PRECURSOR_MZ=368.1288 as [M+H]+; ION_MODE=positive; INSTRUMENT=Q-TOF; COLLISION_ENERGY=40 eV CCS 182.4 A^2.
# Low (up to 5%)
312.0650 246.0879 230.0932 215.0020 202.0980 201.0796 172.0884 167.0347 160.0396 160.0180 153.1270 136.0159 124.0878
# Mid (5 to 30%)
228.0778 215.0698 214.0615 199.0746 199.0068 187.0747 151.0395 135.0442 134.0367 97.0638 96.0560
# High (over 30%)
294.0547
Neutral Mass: 367.1202
Precursor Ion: C16H22N3O5S+
Fragments: 294.0547 C12H12N3O4S+, 215.0020 C8H7O5S+, 199.0068 C8H7O4S+, 151.0395 C8H7O3+, 135.0442 C8H7O2+, 134.0367 C3H8N3OS+, 96.0560 C4H6N3+
Diagnostic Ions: 135.0442 = methylenedioxybenzyl or methoxybenzoyl
Formula: C16H21N3O5S
Rdbe: 8
Groups: carboxylic acid, methoxy, aniline nitrogen, sulfonamide, benzene ring, pyrazole
Smiles: CC(CC)n1nc(NS(=O)(=O)c2ccc(OC)c(C(=O)O)c2)cc1C
